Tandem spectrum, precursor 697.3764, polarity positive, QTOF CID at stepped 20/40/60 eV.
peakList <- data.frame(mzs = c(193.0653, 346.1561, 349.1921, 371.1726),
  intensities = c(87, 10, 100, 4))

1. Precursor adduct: [2M+H]+
2. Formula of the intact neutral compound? C22H24N2O2
3. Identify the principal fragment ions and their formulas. 349.1921 C22H25N2O2+; 193.0653 C14H9O+
4. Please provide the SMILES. CC(=O)NCC1CCN(C(=O)c2ccc3c(c2)Cc2ccccc2-3)CC1
